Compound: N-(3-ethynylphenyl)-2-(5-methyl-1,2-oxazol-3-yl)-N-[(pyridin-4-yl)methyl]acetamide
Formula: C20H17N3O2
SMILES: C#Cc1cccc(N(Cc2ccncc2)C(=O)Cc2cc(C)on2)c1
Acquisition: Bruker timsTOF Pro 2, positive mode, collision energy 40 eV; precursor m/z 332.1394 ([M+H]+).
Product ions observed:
peak_mz	rel_int	label
79.0421	8	C5H5N+
80.0500	18	C5H6N+
92.0499	16	C6H6N+
93.0578	100	C6H7N+
96.0449	55	C5H6NO+
107.0607	17	C6H7N2+
117.0578	32	C8H7N+
124.0399	5	C6H6NO2+
130.0657	30	C9H8N+
192.0809	5	C14H10N+
193.0862	8
194.0864	4	C13H10N2+
197.0714	7	C12H9N2O+
207.0924	35	C14H11N2+
208.0998	95	C14H12N2+
235.0873	10	C15H11N2O+
